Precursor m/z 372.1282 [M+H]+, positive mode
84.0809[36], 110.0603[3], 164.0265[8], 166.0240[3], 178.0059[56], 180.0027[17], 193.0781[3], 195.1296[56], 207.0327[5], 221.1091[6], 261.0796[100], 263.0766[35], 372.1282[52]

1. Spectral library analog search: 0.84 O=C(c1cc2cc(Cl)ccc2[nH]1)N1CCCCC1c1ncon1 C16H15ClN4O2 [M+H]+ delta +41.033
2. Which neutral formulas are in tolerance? C10H22FN7O3S2 (-0.1 ppm), C20H19ClFN3O (+2.3 ppm), C15H25ClF2NO3P (-5.2 ppm), C19H27Cl2NS (-8.6 ppm), C14H24ClF2N3O2S (-9.9 ppm); 98 CHNOPSFCl formulas within 10 ppm
3. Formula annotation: C20H19ClFN3O
4. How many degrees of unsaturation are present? 12
5. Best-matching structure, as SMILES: O=C(c1[nH]c2ccccc2c1Cl)N1CCC(Nc2ccc(F)cc2)CC1
6. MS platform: Bruker timsTOF Pro 2
7. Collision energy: 20 eV
8. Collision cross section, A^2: 186.8
